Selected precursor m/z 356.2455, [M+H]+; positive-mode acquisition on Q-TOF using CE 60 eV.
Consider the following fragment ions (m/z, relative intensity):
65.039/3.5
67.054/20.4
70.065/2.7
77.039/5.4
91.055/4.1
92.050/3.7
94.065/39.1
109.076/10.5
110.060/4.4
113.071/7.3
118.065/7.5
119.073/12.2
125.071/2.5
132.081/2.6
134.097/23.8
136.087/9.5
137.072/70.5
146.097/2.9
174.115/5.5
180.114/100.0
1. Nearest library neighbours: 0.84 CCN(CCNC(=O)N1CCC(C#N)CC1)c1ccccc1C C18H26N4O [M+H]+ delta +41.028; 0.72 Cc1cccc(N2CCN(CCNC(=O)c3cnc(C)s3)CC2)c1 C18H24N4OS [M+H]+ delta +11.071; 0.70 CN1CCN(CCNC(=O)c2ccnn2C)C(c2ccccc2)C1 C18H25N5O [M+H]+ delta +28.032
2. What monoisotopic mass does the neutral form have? 355.2372
3. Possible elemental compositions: C20H29N5O (+2.9 ppm), C15H35FN3O3P (-5.0 ppm), C17H35F2NO2S (+7.2 ppm); 18 CHNOPSFCl formulas within 10 ppm
4. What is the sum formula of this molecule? C20H29N5O
5. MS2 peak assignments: 180.114 C9H14N3O+, 137.072 C7H9N2O+, 94.065 C6H8N+
6. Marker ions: 77.039 = phenyl
7. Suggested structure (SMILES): Cc1cccc(N2CCN(CCNC(=O)N3CCC(C#N)CC3)CC2)c1
